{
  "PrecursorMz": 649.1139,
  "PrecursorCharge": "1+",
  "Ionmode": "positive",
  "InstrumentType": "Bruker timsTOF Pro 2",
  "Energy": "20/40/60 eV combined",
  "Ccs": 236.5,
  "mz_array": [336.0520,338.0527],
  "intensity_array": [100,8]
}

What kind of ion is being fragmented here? [2M+Na]+
Elemental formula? C13H15NO6S
